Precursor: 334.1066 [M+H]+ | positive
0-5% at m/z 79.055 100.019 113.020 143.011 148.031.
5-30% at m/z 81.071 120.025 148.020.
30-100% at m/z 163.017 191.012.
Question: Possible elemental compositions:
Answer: C15H15F4NO3 (+1.6 ppm), C17H16FNO5 (-5.8 ppm), C21H13F2NO (+8.4 ppm); 73 CHNOPSFCl formulas within 10 ppm
Question: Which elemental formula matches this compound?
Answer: C15H15F4NO3
Question: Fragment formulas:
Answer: 163.017 C7H3F4+, 120.025 C7H3FN+, 81.071 C6H9+
Question: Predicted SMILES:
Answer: O=C(NC1CCC(C(=O)O)CC1)c1ccc(F)cc1C(F)(F)F
Question: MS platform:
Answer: Bruker timsTOF Pro 2
Question: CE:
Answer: 60 eV
Question: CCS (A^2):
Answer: 164.8
